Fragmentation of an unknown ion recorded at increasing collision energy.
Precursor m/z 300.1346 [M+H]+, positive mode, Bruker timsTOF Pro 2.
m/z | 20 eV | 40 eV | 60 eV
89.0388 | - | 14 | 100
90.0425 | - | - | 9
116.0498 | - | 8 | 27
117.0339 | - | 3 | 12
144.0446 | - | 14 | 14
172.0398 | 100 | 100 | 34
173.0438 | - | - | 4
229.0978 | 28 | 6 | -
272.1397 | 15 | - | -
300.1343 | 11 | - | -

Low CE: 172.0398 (C10H6NO2+) most intense. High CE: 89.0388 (C7H5+) most intense.
1. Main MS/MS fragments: 272.1397 C15H18N3O2+, 229.0978 C13H13N2O2+, 172.0398 C10H6NO2+, 144.0446 C9H6NO+, 117.0339 C8H5O+, 116.0498 C8H6N+, 89.0388 C7H5+
2. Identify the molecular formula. C16H17N3O3
3. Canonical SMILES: CC1C(=O)NCCCN1C(=O)c1ccc(-c2cnco2)cc1
4. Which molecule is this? 3-methyl-4-[4-(1,3-oxazol-5-yl)benzoyl]-1,4-diazepan-2-one
